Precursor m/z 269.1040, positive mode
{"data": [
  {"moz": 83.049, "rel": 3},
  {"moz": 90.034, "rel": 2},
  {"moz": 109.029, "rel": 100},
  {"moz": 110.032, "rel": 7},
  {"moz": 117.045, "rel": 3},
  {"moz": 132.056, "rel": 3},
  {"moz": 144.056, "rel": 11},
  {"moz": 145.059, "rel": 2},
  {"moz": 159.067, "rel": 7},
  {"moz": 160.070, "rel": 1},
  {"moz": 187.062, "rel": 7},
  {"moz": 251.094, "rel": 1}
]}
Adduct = [M+H]+
Formula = C14H12N4O2
Precursor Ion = C14H13N4O2+
Fragments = 187.062 C9H7N4O+, 159.067 C8H7N4+, 144.056 C8H6N3+, 109.029 C6H5O2+
Smiles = c1(-c2nnc[nH]2)cccc(NC(=O)c2ccc(C)o2)c1
Instrument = Bruker timsTOF Pro 2
Collision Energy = 40 eV
Ccs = 168.3
